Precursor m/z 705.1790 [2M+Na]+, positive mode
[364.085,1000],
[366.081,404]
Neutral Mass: 341.0942
Formula: C15H17ClFN3O3
Instrument: Bruker timsTOF Pro 2
Collision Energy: 20/40/60 eV combined
Ccs: 259.4
